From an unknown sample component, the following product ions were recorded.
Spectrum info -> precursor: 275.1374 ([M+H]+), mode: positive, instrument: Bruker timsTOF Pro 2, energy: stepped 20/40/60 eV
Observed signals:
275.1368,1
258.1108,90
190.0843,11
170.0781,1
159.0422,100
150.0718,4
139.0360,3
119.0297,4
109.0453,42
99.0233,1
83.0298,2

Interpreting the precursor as [M+H]+ gives M = 275.1374 - 1.0073, i.e. 274.1301 Da.
20 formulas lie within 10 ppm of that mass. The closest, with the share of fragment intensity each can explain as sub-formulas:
C13H17F3N2O +3.0 ppm, 98%
C11H14N8O +3.9 ppm, 80%
C7H19FN4O6 +4.6 ppm, 75%
C10H18N4O5 +8.8 ppm, 79%
C8H20F2N4O2S +9.6 ppm, 80%
Result: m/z 109.0453 explained (C7H6F+, C13H17F3N2O); not explained (C11H14N8O).
C13H17F3N2O explains the most fragment signal, so it is taken as the formula (+3.0 ppm, 5 rings plus double bonds).
Here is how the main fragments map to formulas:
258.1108 C13H15F3NO+, loss of ammonia (H3N)
190.0843 C9H11F3N+, loss of C4H7NO
159.0422 C8H6F3+, loss of C5H12N2O
150.0718 C9H9FN+, loss of C4H9F2NO
109.0453 C7H6F+, loss of C6H12F2N2O
Fragments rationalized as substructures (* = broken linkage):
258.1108 *CCCC(=O)N(C)Cc1ccccc1C(F)(F)F
190.0843 *N(C)Cc1ccccc1C(F)(F)F
159.0422 *Cc1ccccc1C(F)(F)F
Matched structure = 4-amino-N-methyl-N-{[2-(trifluoromethyl)phenyl]methyl}butanamide, C13H17F3N2O, CN(Cc1ccccc1C(F)(F)F)C(=O)CCCN
Isomers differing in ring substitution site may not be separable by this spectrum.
